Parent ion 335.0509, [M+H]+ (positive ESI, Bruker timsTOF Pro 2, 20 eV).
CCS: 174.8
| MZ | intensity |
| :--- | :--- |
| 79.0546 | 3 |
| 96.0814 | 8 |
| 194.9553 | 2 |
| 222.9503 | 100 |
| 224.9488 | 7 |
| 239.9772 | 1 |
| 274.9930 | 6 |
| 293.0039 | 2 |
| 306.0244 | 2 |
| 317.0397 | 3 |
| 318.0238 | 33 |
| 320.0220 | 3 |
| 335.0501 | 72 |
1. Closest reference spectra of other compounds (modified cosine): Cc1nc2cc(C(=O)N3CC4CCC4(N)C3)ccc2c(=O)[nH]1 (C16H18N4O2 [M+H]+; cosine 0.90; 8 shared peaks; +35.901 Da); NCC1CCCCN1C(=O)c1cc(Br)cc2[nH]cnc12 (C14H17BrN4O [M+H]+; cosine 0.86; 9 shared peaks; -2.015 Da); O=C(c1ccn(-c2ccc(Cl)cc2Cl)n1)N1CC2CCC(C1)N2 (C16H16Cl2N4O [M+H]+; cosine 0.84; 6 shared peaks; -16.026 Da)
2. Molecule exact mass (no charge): 334.0429
3. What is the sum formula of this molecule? C14H15BrN4O
4. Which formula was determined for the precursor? C14H16BrN4O+
5. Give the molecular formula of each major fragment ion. 318.0238 C14H13BrN3O+, 274.9930 C11H8BrN4+, 222.9503 C8H4BrN2O+, 96.0814 C6H10N+
6. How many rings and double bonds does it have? 9
7. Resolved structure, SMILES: NC12CCC1CN(C(=O)c1ccc3c(Br)cnn3c1)C2
